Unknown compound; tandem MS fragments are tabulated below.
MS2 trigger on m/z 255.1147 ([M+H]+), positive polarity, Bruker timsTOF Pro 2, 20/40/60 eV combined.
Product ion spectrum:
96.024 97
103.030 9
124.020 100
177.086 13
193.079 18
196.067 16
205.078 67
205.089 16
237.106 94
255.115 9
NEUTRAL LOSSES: H2O (water) to 237.106
FORMULA: C12H15FN2O3
SMILES: COC1CC(CO)N(C(=O)c2ccncc2F)C1
